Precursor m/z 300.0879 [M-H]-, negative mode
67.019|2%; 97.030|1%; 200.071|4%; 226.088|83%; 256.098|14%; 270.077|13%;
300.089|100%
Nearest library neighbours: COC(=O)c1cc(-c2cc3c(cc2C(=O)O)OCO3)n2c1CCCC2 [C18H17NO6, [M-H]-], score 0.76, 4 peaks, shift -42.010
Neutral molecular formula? C16H15NO5
What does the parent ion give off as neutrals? CH2O (formaldehyde) to 270.077; CO2 (carbon dioxide) to 256.098
Assigned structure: O=C(Nc1ccc(C2CC2C(=O)O)cc1)c1coc(CO)c1
What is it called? rac-(1R,2R)-2-{4-[5-(hydroxymethyl)furan-3-amido]phenyl}cyclopropane-1-carboxylic acid
Instrument: Bruker timsTOF Pro 2
Energy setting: 20 eV
Collision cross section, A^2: 167.0
